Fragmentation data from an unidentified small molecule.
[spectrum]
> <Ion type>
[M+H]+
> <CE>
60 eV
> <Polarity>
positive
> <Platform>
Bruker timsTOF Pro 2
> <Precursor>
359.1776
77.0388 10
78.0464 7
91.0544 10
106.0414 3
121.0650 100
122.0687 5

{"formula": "C20H23FN2O3", "smiles": "C(=O)(c1ccc(OC)cc1F)N1CCN(Cc2ccc(OC)cc2)CC1"}
